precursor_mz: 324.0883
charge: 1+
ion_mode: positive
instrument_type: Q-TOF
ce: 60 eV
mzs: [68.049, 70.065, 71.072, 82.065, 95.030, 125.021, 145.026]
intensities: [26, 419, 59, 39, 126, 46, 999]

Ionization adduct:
[M+H]+
Which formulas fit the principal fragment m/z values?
145.026 C7H4F3+; 82.065 C5H8N+; 71.072 C4H9N+; 70.065 C4H8N+
Proposed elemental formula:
C13H16F3NO3S
Sum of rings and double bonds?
5
Substructures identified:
sulfonamide; benzene ring; morpholine; trifluoromethyl
Best-matching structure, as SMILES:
CC1CN(S(=O)(=O)c2ccc(C(F)(F)F)cc2)CC(C)O1
